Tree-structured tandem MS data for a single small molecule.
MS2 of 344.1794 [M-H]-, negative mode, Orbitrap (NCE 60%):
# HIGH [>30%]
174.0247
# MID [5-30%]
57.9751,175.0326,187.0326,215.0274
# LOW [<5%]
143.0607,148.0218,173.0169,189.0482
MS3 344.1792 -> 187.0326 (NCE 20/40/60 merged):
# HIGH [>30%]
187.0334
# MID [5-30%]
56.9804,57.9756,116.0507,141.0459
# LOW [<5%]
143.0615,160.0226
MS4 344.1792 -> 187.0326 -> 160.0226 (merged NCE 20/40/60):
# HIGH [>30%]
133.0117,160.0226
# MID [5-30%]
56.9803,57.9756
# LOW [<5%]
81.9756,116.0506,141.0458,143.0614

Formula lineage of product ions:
C19H26N3OS- -(C9H19NO)-> C10H7N2S- -(CHN)-> C9H6NS-
1. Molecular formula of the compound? C19H27N3OS
2. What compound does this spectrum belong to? 2-[(5-phenyl-1H-imidazol-2-yl)sulfanyl]-N-(2,4,4-trimethylpentan-2-yl)acetamide
3. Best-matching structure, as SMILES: CC(C)(C)CC(C)(C)NC(=O)CSc1ncc(-c2ccccc2)[nH]1
